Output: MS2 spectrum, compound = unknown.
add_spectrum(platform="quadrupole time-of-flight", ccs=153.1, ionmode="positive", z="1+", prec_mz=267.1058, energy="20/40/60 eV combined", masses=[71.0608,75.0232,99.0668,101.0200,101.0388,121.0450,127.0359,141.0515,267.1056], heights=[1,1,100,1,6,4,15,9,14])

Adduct [M+H]+ -> M = 267.1058 - 1.0073 = 266.0985 Da
For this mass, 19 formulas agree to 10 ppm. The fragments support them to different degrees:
C7H18N6OS2 +0.6 ppm, 95%
C12H12F2N4O +2.3 ppm, 100%
C9H19ClN4OS +6.4 ppm, 94%
C7H15FN6O2S +9.0 ppm, 99%
Fragments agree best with C12H12F2N4O, which has 8 rings plus double bonds and a +2.3 ppm error.
Product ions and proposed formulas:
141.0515 C8H7F2+, loss of C4H6N4O
127.0359 C7H5F2+, loss of C5H8N4O
121.0450 C8H6F+, loss of C4H7FN4O
101.0388 C8H5+, loss of C4H8F2N4O
99.0668 C3H7N4+, loss of C9H6F2O
Structural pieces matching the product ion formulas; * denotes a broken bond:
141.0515 *CCc1ccc(F)cc1F
127.0359 *Cc1ccc(F)cc1F
99.0668 *Nc1nncn1C
The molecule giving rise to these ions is Cn1cnnc1NC(=O)CCc1ccc(F)cc1F (C12H12F2N4O).
